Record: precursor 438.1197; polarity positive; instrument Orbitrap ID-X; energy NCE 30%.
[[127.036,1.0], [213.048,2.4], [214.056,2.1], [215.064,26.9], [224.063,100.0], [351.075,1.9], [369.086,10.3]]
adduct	[M+H]+
candidate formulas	C22H17F2N5OS (+0.5 ppm), C16H24F5NO3S2 (+1.5 ppm), C14H30ClFN3O3PS2 (-3.3 ppm); 122 CHNOPSFCl formulas within 5 ppm
formula	C22H17F2N5OS
rdbe	16
smiles	CC(c1nc(-c2ccc(C#N)cc2)cs1)C(O)(Cn1cncn1)c1cc(F)ccc1F
name	Isavuconazole
